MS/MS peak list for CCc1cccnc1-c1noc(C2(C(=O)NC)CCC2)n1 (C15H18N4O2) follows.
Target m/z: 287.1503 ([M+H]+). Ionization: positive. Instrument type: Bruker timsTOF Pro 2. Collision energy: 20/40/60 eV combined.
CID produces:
strong (>30%): 174.0673 148.0880 131.0614
medium (5-30%): 287.1515 112.0769 104.0505 228.0775 133.0659 106.0661
weak (<5%): 84.0820 140.0718 256.1090
